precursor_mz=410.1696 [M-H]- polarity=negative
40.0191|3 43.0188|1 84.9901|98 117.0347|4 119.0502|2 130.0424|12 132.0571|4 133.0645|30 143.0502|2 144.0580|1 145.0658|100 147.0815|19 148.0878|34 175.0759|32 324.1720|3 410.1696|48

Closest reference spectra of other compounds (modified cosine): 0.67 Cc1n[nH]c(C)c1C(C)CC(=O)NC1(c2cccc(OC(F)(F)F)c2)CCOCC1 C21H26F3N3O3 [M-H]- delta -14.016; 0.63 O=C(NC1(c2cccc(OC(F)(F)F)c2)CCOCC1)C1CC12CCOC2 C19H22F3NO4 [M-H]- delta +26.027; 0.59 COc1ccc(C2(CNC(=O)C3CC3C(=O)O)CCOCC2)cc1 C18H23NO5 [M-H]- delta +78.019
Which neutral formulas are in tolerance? C20H24F3N3O3 (-0.2 ppm), C15H30N3O8P (-0.4 ppm), C11H26F4N7O3P (-0.5 ppm), C13H21F4N9O2 (+3.5 ppm), C17H33NO6S2 (+4.7 ppm); 56 CHNOPSFCl formulas within 5 ppm
Formula: C20H24F3N3O3
Any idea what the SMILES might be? Cc1c(CCC(=O)NC2(c3cccc(OC(F)(F)F)c3)CCOCC2)cnn1C
MS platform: Orbitrap ID-X, MSn scans merged into one pseudo-MS2
Energy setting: NCE 20/30/40/60 merged
